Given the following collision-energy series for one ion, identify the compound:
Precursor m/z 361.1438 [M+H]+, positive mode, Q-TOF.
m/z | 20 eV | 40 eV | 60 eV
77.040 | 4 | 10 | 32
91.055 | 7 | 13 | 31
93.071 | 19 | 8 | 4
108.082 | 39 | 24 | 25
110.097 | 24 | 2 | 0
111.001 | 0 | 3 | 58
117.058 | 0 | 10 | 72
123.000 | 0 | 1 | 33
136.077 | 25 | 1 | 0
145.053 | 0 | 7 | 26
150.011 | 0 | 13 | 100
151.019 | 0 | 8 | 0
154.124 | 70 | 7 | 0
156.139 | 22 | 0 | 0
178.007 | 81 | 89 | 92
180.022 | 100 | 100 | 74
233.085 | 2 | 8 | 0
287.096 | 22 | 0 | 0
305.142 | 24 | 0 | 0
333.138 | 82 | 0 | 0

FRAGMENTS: 156.139 C9H18NO+, 154.124 C9H16NO+, 136.077 C8H10NO+, 117.058 C8H7N+, 111.001 C6H4Cl+, 110.097 C7H12N+, 108.082 C7H10N+, 93.071 C7H9+
FORMULA: C18H21ClN4O2
SMILES: CCOC1CC2(CCN(C(=O)c3cn(-c4cccc(Cl)c4)nn3)C2)C1
NAME: 6-[1-(3-chlorophenyl)-1H-1,2,3-triazole-4-carbonyl]-2-ethoxy-6-azaspiro[3.4]octane
